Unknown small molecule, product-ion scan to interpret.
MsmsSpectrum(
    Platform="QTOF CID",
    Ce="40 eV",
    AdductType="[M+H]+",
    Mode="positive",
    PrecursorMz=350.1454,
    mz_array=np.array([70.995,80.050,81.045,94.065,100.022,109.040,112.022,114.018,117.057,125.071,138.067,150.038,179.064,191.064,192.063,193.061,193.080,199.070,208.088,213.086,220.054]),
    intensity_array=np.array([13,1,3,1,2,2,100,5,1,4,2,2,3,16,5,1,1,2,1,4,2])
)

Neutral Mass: 349.1373
Precursor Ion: C16H21FN5OS+
Fragments: 213.086 C10H14FN2S+, 191.064 C10H11N2S+, 112.022 C5H6NS+
Formula: C16H20FN5OS
Smiles: Cc1nc(CN2CC(F)CC2CN(C)C(=O)c2ccnnc2)cs1
